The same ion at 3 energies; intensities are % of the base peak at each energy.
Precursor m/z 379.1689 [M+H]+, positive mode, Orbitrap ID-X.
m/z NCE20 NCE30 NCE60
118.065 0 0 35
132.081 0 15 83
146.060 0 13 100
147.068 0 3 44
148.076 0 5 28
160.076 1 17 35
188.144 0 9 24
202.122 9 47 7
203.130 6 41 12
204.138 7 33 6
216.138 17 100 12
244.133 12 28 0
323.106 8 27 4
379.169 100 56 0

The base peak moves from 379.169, C19H27N2O4S+, at the lowest energy to 146.060, C9H8NO+, at the highest.
What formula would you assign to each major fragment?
323.106 C15H19N2O4S+, 244.133 C15H18NO2+, 216.138 C14H18NO+, 204.138 C13H18NO+, 203.130 C13H17NO+, 202.122 C13H16NO+, 188.144 C13H18N+, 160.076 C10H10NO+
Neutral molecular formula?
C19H26N2O4S
Name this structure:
EiM08-38392
Give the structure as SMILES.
CC(C)CCn1ccc2c(OCC(=O)NC3CCS(=O)(=O)C3)cccc21
